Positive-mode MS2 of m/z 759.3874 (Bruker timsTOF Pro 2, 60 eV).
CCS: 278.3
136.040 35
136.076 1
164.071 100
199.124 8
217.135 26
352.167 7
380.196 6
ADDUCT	[2M+H]+
FORMULA	C22H25N3O3
RDBE	12
NAME	3-[1-(2-ethoxy-6-methylpyridine-3-carbonyl)piperidin-4-yl]-2,3-dihydro-1H-indol-2-one
SMILES	CCOc1nc(C)ccc1C(=O)N1CCC(C2C(=O)Nc3ccccc32)CC1
